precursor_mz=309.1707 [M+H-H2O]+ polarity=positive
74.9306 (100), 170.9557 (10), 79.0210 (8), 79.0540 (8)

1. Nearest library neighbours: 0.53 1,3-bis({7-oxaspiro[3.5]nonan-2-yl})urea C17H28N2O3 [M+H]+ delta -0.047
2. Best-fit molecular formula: C18H22N4O2
3. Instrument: Orbitrap ID-X
4. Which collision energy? 60% (normalized)
